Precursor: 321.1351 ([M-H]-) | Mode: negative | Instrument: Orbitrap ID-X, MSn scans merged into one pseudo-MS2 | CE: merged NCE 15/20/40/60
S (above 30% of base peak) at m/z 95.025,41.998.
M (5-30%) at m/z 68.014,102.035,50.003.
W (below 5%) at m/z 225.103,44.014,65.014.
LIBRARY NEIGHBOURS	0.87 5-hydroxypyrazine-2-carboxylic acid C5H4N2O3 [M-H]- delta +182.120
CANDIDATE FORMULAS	C18H18N4O2 (-1.9 ppm), C12H23ClF4N2O (-3.5 ppm), C11H18N10S (-4.0 ppm), C11H23FN6S2 (+4.4 ppm); 21 CHNOPSFCl formulas within 5 ppm
FORMULA	C18H18N4O2
FRAGMENTS	102.035 C7H4N-, 95.025 C4H3N2O-, 68.014 C3H2NO-, 50.003 C3N-, 41.998 CNO-
DIAGNOSTIC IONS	41.998 = cyanate
SMILES	n1cccnc1OC1CCC(NC(=O)c2ccc(C#N)cc2)CC1
